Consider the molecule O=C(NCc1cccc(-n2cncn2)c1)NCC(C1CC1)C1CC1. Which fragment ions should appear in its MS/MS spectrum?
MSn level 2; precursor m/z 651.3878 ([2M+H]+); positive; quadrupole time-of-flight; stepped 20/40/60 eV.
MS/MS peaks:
109.101: 3 [C8H13+]; 126.129: 4 [C8H16N+]; 201.077: 47 [C10H9N4O+]; 326.197: 100 [C18H24N5O+]
